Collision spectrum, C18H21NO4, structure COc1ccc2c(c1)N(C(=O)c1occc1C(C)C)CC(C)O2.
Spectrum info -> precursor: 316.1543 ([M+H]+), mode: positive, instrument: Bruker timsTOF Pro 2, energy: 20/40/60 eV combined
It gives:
'91.055','21'
'109.029','23'
'137.060','88'
'150.055','16'
'163.063','15'
'178.087','100'
'206.082','29'
'316.155','37'
Ion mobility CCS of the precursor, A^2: 175.3
